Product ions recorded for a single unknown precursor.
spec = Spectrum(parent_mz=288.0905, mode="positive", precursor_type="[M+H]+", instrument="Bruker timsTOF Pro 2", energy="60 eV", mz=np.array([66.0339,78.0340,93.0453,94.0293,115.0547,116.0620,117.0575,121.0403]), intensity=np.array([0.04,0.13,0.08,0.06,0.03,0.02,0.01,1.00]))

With [M+H]+ as the ion type, we get M = 288.0905 - 1.0073 = 287.0832.
Mass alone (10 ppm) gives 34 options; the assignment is C15H14ClN3O, error +2.4 ppm, RDBE 10.
Going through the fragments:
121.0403 C6H5N2O+, loss of C9H10ClN
93.0453 C5H5N2+, loss of C10H10ClNO
78.0340 C5H4N+, loss of C10H11ClN2O
66.0339 C4H4N+, loss of C11H11ClN2O
Cleavage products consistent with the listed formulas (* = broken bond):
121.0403 *C(=O)Nc1cccnc1
93.0453 *Nc1cccnc1
78.0340 *c1cccnc1
Result: 5-chloro-N-(pyridin-3-yl)-1,2,3,4-tetrahydroisoquinoline-2-carboxamide | C15H14ClN3O | O=C(Nc1cccnc1)N1CCc2c(Cl)cccc2C1
